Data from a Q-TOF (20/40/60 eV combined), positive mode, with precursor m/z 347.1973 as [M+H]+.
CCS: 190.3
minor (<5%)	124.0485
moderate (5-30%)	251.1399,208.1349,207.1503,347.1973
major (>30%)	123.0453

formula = C19H26N2O4
groups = amide; furan
smiles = Cc1cc(C)c(C(=O)NCC(NC(=O)c2oc(C)cc2C)C(C)C)o1
